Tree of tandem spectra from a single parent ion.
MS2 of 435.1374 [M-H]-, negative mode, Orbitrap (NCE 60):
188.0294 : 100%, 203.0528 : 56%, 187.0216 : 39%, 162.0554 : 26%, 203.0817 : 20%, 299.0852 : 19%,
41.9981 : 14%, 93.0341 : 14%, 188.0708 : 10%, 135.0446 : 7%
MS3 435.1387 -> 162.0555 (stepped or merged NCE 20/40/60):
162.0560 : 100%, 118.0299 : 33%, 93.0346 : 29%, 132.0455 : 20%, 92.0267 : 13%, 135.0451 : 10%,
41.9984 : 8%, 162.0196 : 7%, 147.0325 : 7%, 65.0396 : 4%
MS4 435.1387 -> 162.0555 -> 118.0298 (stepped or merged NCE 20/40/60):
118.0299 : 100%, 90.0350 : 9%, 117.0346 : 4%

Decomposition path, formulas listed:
C24H23N2O4S- -(C15H15NO2S)-> C9H8NO2- -(C2H4O)-> C7H4NO-
1. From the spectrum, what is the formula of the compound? C24H24N2O4S
2. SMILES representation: COc1ccc(-c2cc(C(=O)N3CCN(C(=O)c4cccc(O)c4)CC3)sc2C)cc1
